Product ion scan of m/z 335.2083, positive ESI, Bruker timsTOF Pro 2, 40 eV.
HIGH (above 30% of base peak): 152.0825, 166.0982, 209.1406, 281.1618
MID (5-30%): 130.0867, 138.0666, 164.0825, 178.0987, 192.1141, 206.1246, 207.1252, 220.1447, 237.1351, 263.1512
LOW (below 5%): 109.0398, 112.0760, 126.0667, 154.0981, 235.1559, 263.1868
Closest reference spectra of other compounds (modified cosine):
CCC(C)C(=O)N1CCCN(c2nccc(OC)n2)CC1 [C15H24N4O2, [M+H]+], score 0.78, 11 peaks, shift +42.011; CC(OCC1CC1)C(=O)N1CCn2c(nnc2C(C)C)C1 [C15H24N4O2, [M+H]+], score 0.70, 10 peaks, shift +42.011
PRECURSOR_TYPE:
[M+H]+
Formulas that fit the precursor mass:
C17H26N4O3 (+1.6 ppm), C17H34O2S2 (+3.0 ppm), C16H31ClN2O3 (-3.9 ppm), C16H30O7 (+5.6 ppm); 21 CHNOPSFCl formulas within 10 ppm
Elemental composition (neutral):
C17H26N4O3
Q: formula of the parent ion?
C17H27N4O3+
Which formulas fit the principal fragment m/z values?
209.1406 C10H17N4O+; 166.0982 C8H12N3O+; 152.0825 C7H10N3O+
Name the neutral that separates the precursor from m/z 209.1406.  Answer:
C7H10O2
Write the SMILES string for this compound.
COc1ccnc(N2CCCN(C(=O)C(C)OCC3CC3)CC2)n1
